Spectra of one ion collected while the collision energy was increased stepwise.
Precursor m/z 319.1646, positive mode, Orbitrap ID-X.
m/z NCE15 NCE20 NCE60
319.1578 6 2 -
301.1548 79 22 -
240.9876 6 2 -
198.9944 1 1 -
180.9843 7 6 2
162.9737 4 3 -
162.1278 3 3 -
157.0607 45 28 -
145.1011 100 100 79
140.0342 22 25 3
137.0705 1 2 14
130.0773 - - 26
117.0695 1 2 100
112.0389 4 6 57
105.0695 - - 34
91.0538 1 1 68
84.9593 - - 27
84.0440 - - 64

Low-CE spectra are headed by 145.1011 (C11H13+); high-CE spectra are headed by 117.0695 (C9H9+).
- Anyone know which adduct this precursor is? [M+H]+
- Annotate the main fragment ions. 301.1548 C17H21N2O3+; 157.0607 C6H9N2O3+; 145.1011 C11H13+; 140.0342 C6H6NO3+; 137.0705 C7H9N2O+; 130.0773 C10H10+; 117.0695 C9H9+; 112.0389 C5H6NO2+
- Which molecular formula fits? C17H22N2O4
- Top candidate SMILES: CC(O)(CCc1ccccc1)CNC(=O)CN1C(=O)CCC1=O
